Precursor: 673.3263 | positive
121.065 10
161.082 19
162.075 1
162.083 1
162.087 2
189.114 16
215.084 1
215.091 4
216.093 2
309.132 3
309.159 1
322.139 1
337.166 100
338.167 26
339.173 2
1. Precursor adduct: [2M+H]+
2. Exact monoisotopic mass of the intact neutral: 336.1586
3. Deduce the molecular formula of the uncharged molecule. C19H20N4O2
4. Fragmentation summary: 337.166 C19H21N4O2+, 189.114 C10H13N4+, 161.082 C8H9N4+
5. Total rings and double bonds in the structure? 12
6. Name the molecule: N-[3-(4-ethyl-4H-1,2,4-triazol-3-yl)phenyl]-2-(2-methoxyphenyl)acetamide
7. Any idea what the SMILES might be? CCn1cnnc1-c1cccc(NC(=O)Cc2ccccc2OC)c1
8. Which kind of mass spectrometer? Bruker timsTOF Pro 2
9. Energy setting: 60 eV
10. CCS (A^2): 253.7
